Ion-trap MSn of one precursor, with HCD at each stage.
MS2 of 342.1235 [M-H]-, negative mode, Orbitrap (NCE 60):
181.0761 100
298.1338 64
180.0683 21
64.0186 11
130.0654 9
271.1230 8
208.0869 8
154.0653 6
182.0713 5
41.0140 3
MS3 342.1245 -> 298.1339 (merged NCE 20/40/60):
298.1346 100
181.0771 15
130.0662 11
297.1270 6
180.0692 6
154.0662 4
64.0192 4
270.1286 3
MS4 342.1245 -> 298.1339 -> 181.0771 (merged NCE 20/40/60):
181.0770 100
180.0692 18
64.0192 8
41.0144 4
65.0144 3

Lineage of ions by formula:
C21H16N3O2- -(CO2)-> C20H16N3-
Best-fit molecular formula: C21H17N3O2. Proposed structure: Cc1ccc(-c2cc(C(=O)O)c3c(-c4ccc(C)cc4)[nH]nc3n2)cc1.
